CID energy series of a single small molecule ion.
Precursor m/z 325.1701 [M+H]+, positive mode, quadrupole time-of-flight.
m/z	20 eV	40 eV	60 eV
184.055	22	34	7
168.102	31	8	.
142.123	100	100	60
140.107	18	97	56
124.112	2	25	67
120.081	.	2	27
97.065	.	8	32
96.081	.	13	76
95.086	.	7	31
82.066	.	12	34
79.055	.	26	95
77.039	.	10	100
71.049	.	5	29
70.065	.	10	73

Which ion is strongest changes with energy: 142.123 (C8H16NO+) at the low end, 77.039 (C6H5+) at the high end.
Major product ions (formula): 184.055 C7H10N3OS+; 168.102 C9H14NO2+; 142.123 C8H16NO+; 140.107 C8H14NO+; 124.112 C8H14N+; 120.081 C8H10N+; 97.065 C6H9O+; 96.081 C6H10N+. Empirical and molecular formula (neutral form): C15H24N4O2S. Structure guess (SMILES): CC(C)c1nnc(CNC(=O)N2CCCC2C2CCCO2)s1.
